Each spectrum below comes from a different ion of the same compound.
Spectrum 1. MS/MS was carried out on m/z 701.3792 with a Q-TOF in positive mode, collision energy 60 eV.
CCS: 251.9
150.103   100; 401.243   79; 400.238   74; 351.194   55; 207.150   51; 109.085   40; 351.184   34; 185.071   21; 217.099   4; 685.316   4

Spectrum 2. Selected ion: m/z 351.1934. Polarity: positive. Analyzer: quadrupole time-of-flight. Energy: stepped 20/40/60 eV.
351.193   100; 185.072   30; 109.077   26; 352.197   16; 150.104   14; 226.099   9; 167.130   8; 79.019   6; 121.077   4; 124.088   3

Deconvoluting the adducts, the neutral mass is 350.1860 from 701.3792 as [2M+H]+, 350.1861 from 351.1934 as [M+H]+.
Formula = C19H22N6O
Fragments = from the [2M+H]+ precursor, 351.194 C19H23N6O+, 185.071 C11H9N2O+, 150.103 C8H12N3+
Smiles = Cn1cncc1C1CN(C(=O)c2cc(Cc3ccccc3)n[nH]2)CC1N
